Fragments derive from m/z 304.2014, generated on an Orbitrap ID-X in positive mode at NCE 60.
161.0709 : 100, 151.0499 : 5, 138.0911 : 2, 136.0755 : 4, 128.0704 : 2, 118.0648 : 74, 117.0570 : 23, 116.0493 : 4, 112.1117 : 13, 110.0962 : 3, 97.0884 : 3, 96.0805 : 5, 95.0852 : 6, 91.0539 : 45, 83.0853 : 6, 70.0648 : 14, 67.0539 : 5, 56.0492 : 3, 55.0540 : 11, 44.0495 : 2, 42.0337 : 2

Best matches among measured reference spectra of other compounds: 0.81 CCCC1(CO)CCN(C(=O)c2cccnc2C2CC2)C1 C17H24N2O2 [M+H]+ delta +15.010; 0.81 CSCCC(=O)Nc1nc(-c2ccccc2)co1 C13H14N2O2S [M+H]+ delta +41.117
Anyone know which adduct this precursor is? [M+H]+
Which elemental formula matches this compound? C17H25N3O2
Annotate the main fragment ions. 161.0709 C9H9N2O+; 118.0648 C8H8N+; 117.0570 C8H7N+; 112.1117 C7H14N+; 95.0852 C7H11+; 91.0539 C7H7+; 70.0648 C4H8N+; 55.0540 C4H7+
Propose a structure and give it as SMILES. COC1CCN(C(=O)Nc2cccc(C3CC3)n2)CC1(C)C
